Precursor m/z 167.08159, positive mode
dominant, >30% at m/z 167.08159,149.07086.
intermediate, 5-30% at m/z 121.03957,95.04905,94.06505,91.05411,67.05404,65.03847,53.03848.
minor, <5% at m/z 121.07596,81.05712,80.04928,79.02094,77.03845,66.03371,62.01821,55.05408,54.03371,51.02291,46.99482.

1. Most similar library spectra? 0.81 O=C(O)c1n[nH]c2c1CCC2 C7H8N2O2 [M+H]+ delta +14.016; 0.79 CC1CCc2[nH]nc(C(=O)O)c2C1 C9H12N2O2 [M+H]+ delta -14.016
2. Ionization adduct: [M+H]+
3. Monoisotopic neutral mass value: 166.0742
4. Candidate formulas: C8H10N2O2 (+0.5 ppm)
5. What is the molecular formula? C8H10N2O2
6. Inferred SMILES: O=C(O)c1n[nH]c2c1CCCC2
7. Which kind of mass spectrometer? Orbitrap ID-X, MSn scans merged into one pseudo-MS2
8. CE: stepped or merged NCE 20/40/45/60
